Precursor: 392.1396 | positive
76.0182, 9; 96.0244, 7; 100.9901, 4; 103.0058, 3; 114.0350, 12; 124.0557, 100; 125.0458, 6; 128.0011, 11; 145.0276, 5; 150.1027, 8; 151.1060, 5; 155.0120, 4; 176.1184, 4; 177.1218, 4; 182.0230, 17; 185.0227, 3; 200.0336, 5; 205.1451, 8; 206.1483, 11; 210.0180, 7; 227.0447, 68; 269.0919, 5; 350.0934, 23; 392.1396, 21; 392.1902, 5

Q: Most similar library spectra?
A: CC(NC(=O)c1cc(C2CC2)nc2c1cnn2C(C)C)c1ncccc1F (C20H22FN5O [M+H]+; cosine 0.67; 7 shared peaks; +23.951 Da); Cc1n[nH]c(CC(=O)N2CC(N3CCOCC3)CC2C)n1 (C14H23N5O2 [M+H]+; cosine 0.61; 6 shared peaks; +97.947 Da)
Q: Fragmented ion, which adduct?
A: [M+H]+
Q: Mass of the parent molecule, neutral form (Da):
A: 391.1324
Q: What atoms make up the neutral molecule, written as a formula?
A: C17H19ClFN7O
Q: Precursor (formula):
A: C17H20ClFN7O+
Q: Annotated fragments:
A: 350.0934 C14H14ClFN7O+; 227.0447 C7H8ClN6O+; 124.0557 C7H7FN+
Q: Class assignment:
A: Diazines / Pyrimidines and pyrimidine derivatives
Q: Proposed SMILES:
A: CC(C)Oc1cc(Nc2nc(NC(C)c3ccc(F)cn3)ncc2Cl)[nH]n1
Q: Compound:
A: AZ-23
Q: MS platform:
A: Orbitrap ID-X, MSn scans merged into one pseudo-MS2
Q: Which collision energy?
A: merged NCE 20/30/40/60
